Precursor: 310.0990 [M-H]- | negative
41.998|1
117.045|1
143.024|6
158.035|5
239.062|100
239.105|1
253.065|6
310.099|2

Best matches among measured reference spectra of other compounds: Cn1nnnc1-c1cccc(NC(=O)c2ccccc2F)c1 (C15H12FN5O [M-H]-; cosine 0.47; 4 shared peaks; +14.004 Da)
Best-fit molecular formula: C17H14FN3O2
Main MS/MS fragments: 158.035 C8H4N3O-
List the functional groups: amide; benzene ring; aryl fluoride
Deduced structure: CCc1nnc(-c2ccc(NC(=O)c3ccc(F)cc3)cc2)o1
MS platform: Orbitrap ID-X
Which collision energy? 45% (normalized)
